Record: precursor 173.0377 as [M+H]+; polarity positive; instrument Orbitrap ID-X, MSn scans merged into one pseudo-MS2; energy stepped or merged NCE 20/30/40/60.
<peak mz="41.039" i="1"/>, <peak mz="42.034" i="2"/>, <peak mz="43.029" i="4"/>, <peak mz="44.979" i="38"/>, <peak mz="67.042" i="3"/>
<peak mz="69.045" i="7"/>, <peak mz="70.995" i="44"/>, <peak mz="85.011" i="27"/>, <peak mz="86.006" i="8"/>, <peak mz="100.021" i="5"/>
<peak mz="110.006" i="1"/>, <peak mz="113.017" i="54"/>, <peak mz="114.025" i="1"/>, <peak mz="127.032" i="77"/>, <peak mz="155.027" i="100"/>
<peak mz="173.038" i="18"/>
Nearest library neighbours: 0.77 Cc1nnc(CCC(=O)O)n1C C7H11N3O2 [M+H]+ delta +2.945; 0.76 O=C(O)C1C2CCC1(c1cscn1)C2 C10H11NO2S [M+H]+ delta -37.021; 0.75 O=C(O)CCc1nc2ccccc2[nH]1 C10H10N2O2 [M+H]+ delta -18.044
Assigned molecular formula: C6H8N2O2S
What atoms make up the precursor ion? C6H9N2O2S+
What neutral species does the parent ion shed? H2O (water) to 155.027, CH2O2 (formic acid (or H2O + CO)) to 127.032, C2H4O2 (acetic acid) to 113.017
functional_groups: carboxylic acid; thiazole
Connectivity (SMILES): c1(N)nc(CCC(=O)O)cs1
